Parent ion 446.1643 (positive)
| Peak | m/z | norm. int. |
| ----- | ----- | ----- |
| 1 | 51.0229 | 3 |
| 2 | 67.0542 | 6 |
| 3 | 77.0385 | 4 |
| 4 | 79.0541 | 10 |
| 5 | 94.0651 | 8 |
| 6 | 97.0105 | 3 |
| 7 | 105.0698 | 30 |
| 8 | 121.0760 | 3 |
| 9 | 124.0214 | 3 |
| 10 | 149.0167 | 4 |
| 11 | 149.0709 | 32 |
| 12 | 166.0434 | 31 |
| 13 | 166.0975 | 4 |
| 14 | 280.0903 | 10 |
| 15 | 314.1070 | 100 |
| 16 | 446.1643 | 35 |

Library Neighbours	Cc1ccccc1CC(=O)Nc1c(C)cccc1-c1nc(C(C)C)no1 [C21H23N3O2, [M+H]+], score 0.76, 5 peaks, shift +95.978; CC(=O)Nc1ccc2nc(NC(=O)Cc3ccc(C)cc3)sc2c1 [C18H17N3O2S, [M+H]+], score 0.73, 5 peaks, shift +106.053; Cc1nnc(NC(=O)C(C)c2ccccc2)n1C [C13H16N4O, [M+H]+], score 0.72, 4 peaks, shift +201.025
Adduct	[M+H]+
Candidate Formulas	C14H27F4NO10 (-0.2 ppm), C24H23N5O2S (-0.5 ppm), C18H28ClF4N3OS (-1.7 ppm), C13H25F6N5O3S (-2.7 ppm), C23H28ClN3O2S (-4.6 ppm); 101 CHNOPSFCl formulas within 5 ppm
Formula	C24H23N5O2S
Fragments	314.1070 C15H16N5OS+, 280.0903 C16H14N3S+, 166.0434 C7H8N3S+, 149.0709 C8H9N2O+, 105.0698 C8H9+
Diagnostic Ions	77.0385 = phenyl
Rdbe	16
Smiles	Cc1cccc(CC(=O)Nc2cc(-c3cccs3)nn2-c2nc(=O)c3c([nH]2)CCCC3)c1
Instrument	Orbitrap ID-X, MSn scans merged into one pseudo-MS2
Collision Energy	NCE 20/30/40/60 merged
